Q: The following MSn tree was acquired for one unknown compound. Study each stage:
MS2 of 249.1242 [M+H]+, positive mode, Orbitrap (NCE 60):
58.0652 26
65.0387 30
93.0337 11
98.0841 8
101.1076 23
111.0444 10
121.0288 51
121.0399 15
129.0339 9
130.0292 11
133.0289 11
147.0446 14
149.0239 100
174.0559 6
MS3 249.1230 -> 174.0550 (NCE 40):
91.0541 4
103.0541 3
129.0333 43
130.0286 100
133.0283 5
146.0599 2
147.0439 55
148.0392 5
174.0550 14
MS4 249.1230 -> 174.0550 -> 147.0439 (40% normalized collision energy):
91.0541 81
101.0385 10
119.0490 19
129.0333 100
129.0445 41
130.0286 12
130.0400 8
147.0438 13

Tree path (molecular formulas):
C13H17N2O3+ -(C3H9NO)-> C10H8NO2+ -(CHN)-> C9H7O2+
FORMULA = C13H16N2O3
SMILES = c1ccc(C(=O)O)c(C(=O)N2CCN(C)CC2)c1
